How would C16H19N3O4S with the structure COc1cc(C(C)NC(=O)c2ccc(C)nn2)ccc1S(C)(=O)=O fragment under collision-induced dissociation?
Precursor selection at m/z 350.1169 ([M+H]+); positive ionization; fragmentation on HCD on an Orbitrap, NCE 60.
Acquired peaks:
151.0754 476
139.0502 999
138.0662 726
135.0440 582
121.0647 759
119.0490 590
91.0540 966
65.0383 860
